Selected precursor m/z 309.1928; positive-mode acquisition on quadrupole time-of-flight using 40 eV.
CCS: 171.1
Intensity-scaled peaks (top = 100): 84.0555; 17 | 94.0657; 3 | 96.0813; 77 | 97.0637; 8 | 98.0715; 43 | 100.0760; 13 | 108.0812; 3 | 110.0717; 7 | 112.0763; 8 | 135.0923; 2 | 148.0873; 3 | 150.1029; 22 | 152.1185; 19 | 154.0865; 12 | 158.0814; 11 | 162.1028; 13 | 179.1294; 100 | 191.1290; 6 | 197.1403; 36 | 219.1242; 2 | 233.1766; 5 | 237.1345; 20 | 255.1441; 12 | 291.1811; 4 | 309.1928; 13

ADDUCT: [M+H]+
NEUTRAL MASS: 308.1848
PRECURSOR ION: C15H25N4O3+
FRAGMENTS: 179.1294 C9H15N4+; 98.0715 C4H8N3+; 96.0813 C6H10N+
FORMULA: C15H24N4O3
RDBE: 6
GROUPS: amide; alcohol; piperidine
SMILES: Cn1cnnc1CC1(O)CCCN(C(=O)COCC2CC2)C1
